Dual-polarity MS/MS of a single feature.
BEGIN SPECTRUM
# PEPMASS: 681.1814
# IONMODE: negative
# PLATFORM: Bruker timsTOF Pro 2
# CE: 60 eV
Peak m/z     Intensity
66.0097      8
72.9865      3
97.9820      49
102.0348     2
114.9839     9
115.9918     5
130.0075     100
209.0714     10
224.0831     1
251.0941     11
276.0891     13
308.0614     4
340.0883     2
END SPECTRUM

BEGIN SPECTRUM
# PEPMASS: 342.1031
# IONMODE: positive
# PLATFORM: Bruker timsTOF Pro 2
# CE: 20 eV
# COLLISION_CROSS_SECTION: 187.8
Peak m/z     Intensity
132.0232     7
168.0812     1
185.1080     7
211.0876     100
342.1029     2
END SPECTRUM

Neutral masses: 341.0943 from 681.1814 as [2M-H]-; 341.0958 from 342.1031 as [M+H]+.
FORMULA	C16H15N5O2S
FRAGMENTS	from the [M+H]+ precursor, 211.0876 C13H11N2O+, 185.1080 C12H13N2+, 132.0232 C3H6N3OS+
SMILES	COc1nnc(NC(=O)NC(c2ccccc2)c2ccncc2)s1
NAME	3-(5-methoxy-1,3,4-thiadiazol-2-yl)-1-[phenyl(pyridin-4-yl)methyl]urea
